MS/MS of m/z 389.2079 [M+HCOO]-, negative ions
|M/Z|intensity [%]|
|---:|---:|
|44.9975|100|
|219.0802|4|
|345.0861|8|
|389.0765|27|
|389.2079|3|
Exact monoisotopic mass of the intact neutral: 344.2100
Candidate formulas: C20H28N2O3 (-0.9 ppm), C15H29ClN6O (+1.6 ppm), C12H30ClFN6O2 (-1.7 ppm), C14H29N6O2P (+2.1 ppm), C15H28F4N2O2 (+2.9 ppm); 15 CHNOPSFCl formulas within 5 ppm
Predicted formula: C20H28N2O3
Instrument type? Orbitrap ID-X
Energy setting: 15% (normalized)
